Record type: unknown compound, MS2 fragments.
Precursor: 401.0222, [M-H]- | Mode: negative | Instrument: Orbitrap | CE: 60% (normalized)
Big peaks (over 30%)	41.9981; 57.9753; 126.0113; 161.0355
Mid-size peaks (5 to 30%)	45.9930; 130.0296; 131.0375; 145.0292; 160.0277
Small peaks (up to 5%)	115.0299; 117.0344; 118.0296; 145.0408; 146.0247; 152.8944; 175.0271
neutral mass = 402.0302
precursor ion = C16H10ClN6O3S-
fragments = 57.9753 CNS-, 45.9930 NO2-, 41.9981 CNO-
diagnostic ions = 41.9981 = cyanate
formula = C16H11ClN6O3S
rdbe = 14
groups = nitro, benzene ring, pyrazole, aryl chloride
smiles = NC(=S)n1[nH]c(-c2ccc([N+](=O)[O-])cc2)c(N=Nc2cccc(Cl)c2)c1=O
